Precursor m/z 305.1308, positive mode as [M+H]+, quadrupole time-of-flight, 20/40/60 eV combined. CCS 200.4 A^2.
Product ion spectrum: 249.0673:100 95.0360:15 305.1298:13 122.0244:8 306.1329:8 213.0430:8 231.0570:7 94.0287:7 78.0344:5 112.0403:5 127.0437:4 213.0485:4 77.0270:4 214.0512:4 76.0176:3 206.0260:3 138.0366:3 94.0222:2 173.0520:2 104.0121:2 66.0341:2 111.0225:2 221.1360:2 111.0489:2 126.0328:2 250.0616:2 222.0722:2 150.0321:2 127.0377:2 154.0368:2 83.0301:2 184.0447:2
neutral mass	304.1223
precursor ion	C16H18FN2O3+
fragments	249.0673 C12H10FN2O3+; 231.0570 C12H8FN2O2+; 127.0437 C6H6FNO+; 95.0360 C5H5NO+; 94.0287 C5H4NO+
neutral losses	C4H8 (butene) to 249.0673
formula	C16H17FN2O3
rdbe	9
groups	amide, benzene ring, pyridine, aryl fluoride
smiles	CC(C)(C)Oc1cc(F)ccc1NC(=O)c1cc[nH]c(=O)c1
